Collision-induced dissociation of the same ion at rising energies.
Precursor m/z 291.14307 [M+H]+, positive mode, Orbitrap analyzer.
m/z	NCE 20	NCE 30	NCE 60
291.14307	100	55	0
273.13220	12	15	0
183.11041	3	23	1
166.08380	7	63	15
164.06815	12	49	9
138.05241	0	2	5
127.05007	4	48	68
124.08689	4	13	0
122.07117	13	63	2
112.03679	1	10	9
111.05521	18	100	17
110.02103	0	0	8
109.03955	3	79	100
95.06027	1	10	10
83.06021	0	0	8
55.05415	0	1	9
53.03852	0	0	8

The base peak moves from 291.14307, C12H18F3N4O+, at the lowest energy to 109.03955, C5H5N2O+, at the highest.
Product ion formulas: 273.13220 C12H16F3N4+; 183.11041 C7H14F3N2+; 166.08380 C7H11F3N+; 164.06815 C7H9F3N+; 124.08689 C6H10N3+; 122.07117 C6H8N3+; 112.03679 C3H5F3N+; 111.05521 C5H7N2O+
Identify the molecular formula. C12H17F3N4O
What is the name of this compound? 3-methyl-N-{[1-(2,2,2-trifluoroethyl)pyrrolidin-3-yl]methyl}-1H-pyrazole-5-carboxamide
Give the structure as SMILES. Cc1cc(C(=O)NCC2CCN(CC(F)(F)F)C2)n[nH]1
